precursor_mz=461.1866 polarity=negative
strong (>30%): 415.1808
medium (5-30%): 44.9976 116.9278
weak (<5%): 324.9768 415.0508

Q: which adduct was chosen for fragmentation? [M+HCOO]-
Exact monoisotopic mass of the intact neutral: 416.1882
Formula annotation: C21H28N4O3S
Assigned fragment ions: 415.1808 C21H27N4O3S-
Functional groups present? amide; sulfonamide; benzene ring; piperidine; imidazole
Structure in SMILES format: CCn1cnc(S(=O)(=O)N2CCC(C(=O)Nc3cccc4c3CCCC4)CC2)c1
MS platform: Orbitrap ID-X
Which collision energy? NCE 20
